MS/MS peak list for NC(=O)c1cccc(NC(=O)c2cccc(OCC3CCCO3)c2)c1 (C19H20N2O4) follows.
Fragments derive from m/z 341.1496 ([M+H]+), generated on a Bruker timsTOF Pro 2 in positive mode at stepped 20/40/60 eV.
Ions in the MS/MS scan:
Dominant: m/z 121.0293, 205.0860, 240.0658, 296.0920, 324.1231
Intermediate: m/z 85.0653, 91.0548, 93.0341, 130.0420, 131.0497, 133.0651, 159.0447, 161.0966, 187.0761, 203.0705, 257.0920, 278.0814, 280.0965, 306.1130, 341.1497
Ion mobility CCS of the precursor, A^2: 180.5
